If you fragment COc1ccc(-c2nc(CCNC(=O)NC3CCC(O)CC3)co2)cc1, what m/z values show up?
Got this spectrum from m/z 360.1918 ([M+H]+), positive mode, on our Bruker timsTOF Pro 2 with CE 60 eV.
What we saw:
77.040 5
81.071 3
91.055 6
107.050 7
115.055 3
117.071 2
119.039 4
131.074 6
132.058 3
133.065 5
134.061 38
135.045 100
147.081 7
159.069 4
160.075 2
174.092 6
190.088 7
Collision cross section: 192.4
